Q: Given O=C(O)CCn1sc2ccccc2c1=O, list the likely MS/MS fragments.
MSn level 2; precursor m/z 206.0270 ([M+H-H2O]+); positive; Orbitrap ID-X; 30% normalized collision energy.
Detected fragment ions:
strong (>30%): 55.0176 [C3H3O+]
medium (5-30%): 152.0164 [C7H6NOS+] 164.0166 [C8H6NOS+]
weak (<5%): 78.0131
